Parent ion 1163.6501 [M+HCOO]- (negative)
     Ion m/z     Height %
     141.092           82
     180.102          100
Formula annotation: C60H90N6O14
Compound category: Depsipeptides
Identify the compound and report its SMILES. C(C)(C)CC1C(=O)OC(Cc2ccc(N3CCOCC3)cc2)C(=O)N(C)C(CC(C)C)C(=O)OC(C)C(=O)N(C)C(CC(C)C)C(=O)OC(Cc2ccc(N3CCOCC3)cc2)C(=O)N(C)C(CC(C)C)C(=O)OC(C)C(=O)N1C
What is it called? Emodepside
MS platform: Orbitrap ID-X
Which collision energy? NCE 60%
